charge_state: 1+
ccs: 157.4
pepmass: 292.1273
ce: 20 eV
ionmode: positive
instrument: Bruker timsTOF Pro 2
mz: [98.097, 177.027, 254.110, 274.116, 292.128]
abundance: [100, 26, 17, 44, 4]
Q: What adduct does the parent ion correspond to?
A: [M+H]+
Q: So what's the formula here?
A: C12H16F3N3O2
Q: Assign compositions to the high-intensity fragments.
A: 274.116 C12H15F3N3O+; 177.027 C6H4F3N2O+; 98.097 C6H12N+
Q: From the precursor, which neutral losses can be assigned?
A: H2O (water) to 274.116
Q: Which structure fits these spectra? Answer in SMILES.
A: Cc1[nH]nc(C(F)(F)F)c1C(=O)N1CCCC(C)(O)C1
